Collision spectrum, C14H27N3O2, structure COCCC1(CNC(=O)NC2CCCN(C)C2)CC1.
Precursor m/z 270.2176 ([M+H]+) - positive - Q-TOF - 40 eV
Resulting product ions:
```
70.065 | 11 = C4H8N+
79.055 | 4 = C6H7+
81.070 | 7 = C6H9+
96.081 | 3 = C6H10N+
98.097 | 100 = C6H12N+
115.123 | 4 = C6H15N2+
141.103 | 32 = C7H13N2O+
```
Collision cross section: 165.3
